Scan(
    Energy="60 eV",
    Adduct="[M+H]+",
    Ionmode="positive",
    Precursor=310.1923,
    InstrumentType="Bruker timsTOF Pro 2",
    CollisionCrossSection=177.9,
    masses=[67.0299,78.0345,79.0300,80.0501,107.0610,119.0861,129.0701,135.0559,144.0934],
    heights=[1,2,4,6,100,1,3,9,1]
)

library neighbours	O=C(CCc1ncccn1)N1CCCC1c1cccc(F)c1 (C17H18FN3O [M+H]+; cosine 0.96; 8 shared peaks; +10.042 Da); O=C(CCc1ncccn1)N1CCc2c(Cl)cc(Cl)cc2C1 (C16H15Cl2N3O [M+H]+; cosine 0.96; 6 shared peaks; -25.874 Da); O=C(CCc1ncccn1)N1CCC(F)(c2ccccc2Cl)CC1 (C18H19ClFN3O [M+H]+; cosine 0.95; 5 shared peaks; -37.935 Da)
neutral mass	309.1841
formula	C19H23N3O
rdbe	10
groups	amide, benzene ring, pyrrolidine, pyrimidine
smiles	Cc1ccc(C2CCCN2C(=O)CCc2ncccn2)cc1C
